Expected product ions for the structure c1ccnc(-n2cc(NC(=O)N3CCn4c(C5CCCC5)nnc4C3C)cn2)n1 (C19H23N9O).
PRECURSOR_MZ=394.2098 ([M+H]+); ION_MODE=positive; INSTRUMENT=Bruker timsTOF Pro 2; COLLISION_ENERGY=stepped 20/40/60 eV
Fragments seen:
mz,intensity,formula
70.066,4,C4H8N+
96.056,2,C4H6N3+
138.103,6,C7H12N3+
164.118,42,C9H14N3+
188.057,18,C8H6N5O+
191.130,3,C10H15N4+
207.161,49,C11H19N4+
233.140,6,C12H17N4O+
394.211,100,C19H24N9O+
Collision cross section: 197.1
